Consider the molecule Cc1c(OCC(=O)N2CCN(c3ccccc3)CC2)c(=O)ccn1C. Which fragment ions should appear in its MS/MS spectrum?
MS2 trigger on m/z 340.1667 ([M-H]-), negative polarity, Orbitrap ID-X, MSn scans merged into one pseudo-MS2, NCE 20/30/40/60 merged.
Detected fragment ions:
41.9984 (154)
66.0343 (1000)
92.0505 (259)
149.0719 (133)
175.0511 (496)
243.1138 (145)
273.1241 (657)
340.1659 (579)
